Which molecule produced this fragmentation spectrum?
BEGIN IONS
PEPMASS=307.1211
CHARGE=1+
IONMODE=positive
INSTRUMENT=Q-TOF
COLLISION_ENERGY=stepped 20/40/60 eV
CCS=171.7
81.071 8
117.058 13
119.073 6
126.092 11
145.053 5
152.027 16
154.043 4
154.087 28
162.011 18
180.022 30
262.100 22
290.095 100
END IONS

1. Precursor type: [M+H]+
2. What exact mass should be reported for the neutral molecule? 306.1135
3. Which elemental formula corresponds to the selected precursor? C16H20ClN2O2+
4. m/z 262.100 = C15H17ClNO+
5. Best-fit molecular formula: C16H19ClN2O2
6. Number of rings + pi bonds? 8
7. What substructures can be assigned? amide, benzene ring, aryl chloride
8. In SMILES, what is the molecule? NC(=O)C1CCCC(C(=O)N2CCc3cc(Cl)ccc32)C1
9. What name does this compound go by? 3-(5-chloro-2,3-dihydro-1H-indole-1-carbonyl)cyclohexane-1-carboxamide
